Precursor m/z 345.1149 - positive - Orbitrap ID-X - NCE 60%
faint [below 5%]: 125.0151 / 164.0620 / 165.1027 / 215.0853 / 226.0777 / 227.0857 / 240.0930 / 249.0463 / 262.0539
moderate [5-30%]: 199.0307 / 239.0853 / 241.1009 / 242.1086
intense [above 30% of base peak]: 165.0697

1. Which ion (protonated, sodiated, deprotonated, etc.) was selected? [M+H]+
2. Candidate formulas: C12H15ClF2N8 (0.0 ppm), C22H17ClN2 (-1.2 ppm), C10H11F3N10O (+2.0 ppm), C20H21FS2 (+2.2 ppm), C11H19ClF2N4O4 (+3.9 ppm); 44 CHNOPSFCl formulas within 5 ppm
3. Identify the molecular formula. C22H17ClN2
4. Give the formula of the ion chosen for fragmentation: C22H18ClN2+
5. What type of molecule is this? Triphenyl compounds
6. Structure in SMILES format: Clc1ccccc1C(c1ccccc1)(c1ccccc1)n1ccnc1
7. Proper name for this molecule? clotrimazole
